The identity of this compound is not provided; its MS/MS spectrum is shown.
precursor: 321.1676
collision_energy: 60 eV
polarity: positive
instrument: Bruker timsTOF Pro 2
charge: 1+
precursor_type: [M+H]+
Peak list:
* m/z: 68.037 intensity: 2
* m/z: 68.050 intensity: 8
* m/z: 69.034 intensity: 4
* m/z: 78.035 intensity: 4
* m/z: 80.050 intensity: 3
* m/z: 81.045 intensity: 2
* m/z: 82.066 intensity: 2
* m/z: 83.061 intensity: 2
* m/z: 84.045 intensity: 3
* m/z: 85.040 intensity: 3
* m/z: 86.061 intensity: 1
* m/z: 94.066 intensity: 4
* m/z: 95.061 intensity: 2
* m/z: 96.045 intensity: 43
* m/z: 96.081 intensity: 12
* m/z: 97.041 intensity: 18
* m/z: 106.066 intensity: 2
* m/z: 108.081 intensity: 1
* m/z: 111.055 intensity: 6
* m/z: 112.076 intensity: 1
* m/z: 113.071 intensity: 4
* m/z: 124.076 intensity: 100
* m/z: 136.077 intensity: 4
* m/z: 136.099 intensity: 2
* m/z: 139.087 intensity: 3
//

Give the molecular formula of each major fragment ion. 124.076 C7H10NO+, 97.041 C4H5N2O+, 96.081 C6H10N+, 96.045 C5H6NO+, 68.050 C4H6N+. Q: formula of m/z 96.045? C5H6NO+. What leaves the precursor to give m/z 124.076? C7H11N5O2. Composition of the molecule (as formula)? C14H20N6O3. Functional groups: amide; alcohol; pyrrolidine; pyrazole. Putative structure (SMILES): CCn1cc(OC2CN(C(=O)CCn3ccnn3)CC2O)cn1.
